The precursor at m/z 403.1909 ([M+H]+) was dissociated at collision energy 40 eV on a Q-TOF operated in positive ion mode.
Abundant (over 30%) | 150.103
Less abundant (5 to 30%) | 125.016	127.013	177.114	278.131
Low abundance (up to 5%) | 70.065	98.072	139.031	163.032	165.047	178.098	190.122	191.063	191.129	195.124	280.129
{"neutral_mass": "402.1823", "candidate_formulas": "C17H20F2N10 (-1.1 ppm), C18H30N2O6S (+2.9 ppm), C21H27ClN4O2 (+3.4 ppm), C16H36ClN2O3PS (-9.1 ppm), C22H30N2OS2 (+9.1 ppm); 113 CHNOPSFCl formulas within 10 ppm", "formula": "C21H27ClN4O2", "fragments": "177.114 C9H13N4+; 150.103 C8H12N3+; 125.016 C7H6Cl+", "diagnostic_ions": "125.016 = chlorobenzyl", "smiles": "Cn1ccc(N2CCCC(NCC3(c4ccccc4Cl)CCOCC3)C2=O)n1", "name": "3-({[4-(2-chlorophenyl)oxan-4-yl]methyl}amino)-1-(1-methyl-1H-pyrazol-3-yl)piperidin-2-one"}
